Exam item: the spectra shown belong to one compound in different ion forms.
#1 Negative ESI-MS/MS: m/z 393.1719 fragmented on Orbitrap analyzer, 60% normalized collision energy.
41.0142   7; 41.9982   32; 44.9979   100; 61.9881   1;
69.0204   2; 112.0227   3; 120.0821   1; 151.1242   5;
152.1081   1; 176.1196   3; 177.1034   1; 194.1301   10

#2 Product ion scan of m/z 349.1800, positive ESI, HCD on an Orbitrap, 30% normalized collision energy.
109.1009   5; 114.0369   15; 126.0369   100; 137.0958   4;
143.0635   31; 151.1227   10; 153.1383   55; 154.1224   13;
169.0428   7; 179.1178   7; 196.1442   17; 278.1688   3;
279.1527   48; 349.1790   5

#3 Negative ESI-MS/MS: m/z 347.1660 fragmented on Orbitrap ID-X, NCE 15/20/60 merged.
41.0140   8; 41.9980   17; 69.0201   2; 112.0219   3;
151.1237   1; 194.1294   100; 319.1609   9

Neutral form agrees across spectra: 348.1737 from 393.1719 as [M+HCOO]-; 348.1727 from 349.1800 as [M+H]+; 348.1733 from 347.1660 as [M-H]-.
Q: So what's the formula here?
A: C16H24N6OS
Q: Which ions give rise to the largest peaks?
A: from the [M+HCOO]- precursor, 112.0227 C5H6NS-; 41.9982 CNO-
Q: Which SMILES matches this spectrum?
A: Cc1csc(CCNC(=O)CC2(Cn3cnnn3)CCCCC2)n1
